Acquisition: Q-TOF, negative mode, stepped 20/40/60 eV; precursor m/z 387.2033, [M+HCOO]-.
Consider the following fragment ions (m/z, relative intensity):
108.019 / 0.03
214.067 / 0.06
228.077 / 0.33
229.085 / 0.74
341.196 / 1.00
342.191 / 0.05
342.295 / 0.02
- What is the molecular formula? C19H26N4O2
- Which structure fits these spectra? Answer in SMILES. Cc1nn(C)cc1C(=O)Nc1ccc(OCCN2CCC(C)C2)cc1
